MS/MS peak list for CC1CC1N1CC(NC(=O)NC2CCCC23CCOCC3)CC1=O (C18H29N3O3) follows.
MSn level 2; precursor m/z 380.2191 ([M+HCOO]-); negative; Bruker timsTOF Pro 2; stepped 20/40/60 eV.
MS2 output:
Big peaks (30-100%): 197.129 [C10H17N2O2-] 334.213 [C18H28N3O3-] 380.218. Mid-size peaks (5-30%): 136.077 [C8H10NO-].
CCS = 209.6
